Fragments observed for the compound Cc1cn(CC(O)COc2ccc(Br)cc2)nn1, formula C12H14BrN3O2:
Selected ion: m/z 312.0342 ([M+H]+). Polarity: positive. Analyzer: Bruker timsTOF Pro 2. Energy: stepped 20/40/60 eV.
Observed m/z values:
m/z 312.0349 I 100
m/z 84.0562 I 79
m/z 154.9494 I 22
m/z 132.0571 I 14
m/z 131.0496 I 13
m/z 184.9601 I 13
m/z 140.0824 I 13
m/z 97.0639 I 10
m/z 171.9520 I 7
m/z 78.0469 I 6
m/z 94.0417 I 5
m/z 210.9758 I 5
m/z 142.9492 I 4
m/z 156.9651 I 4
m/z 172.9599 I 4
m/z 107.0495 I 3
CCS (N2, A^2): 168.9
